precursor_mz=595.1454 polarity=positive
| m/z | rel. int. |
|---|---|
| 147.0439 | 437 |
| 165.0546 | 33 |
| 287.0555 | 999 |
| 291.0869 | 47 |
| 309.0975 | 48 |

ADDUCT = [M+H]+
CANDIDATE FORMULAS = C30H26O13 (+1.3 ppm), C17H32Cl2N8O9S (-1.5 ppm), C31H28ClFN2O5S (-1.7 ppm), C33H24FN2O6P (+4.2 ppm); 478 CHNOPSFCl formulas within 5 ppm
FORMULA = C30H26O13
SMILES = O=C(C=Cc1ccc(O)cc1)OCC1OC(Oc2ccc3c(=O)cc(-c4ccc(O)c(O)c4)oc3c2O)C(O)C(O)C1O
INSTRUMENT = Orbitrap ID-X
COLLISION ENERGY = 20% (normalized)
